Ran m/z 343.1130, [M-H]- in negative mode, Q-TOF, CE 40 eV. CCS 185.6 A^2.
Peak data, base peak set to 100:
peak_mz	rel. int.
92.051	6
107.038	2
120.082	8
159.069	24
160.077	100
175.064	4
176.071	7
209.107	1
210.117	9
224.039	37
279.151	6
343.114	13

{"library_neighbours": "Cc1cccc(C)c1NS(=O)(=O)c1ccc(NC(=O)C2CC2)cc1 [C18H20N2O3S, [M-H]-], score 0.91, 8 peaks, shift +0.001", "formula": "C18H20N2O3S", "rdbe": "10", "smiles": "Cc1ccc(NS(=O)(=O)c2ccc(NC(=O)C3CC3)cc2)c(C)c1"}
